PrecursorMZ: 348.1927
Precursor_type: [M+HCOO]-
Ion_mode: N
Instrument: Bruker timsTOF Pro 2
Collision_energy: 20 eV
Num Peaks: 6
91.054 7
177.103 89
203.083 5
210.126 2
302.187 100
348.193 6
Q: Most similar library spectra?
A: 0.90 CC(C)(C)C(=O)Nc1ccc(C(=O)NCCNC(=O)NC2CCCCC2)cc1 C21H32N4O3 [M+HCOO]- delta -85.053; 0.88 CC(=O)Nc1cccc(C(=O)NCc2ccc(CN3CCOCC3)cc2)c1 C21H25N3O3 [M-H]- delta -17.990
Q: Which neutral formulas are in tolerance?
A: C17H25N3O2 (-0.6 ppm), C12H25F4N3O (+3.7 ppm), C15H30NO3P (-6.0 ppm), C13H21N9 (+8.3 ppm); 10 CHNOPSFCl formulas within 10 ppm
Q: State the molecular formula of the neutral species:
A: C17H25N3O2
Q: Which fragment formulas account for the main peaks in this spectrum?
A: 302.187 C17H24N3O2-, 203.083 C11H11N2O2-, 177.103 C10H13N2O-, 91.054 C7H7-
Q: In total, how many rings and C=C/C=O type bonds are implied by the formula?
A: 7
Q: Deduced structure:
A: C(CNC(=O)Cc1ccccc1)NC(=O)NC1CCCC1C
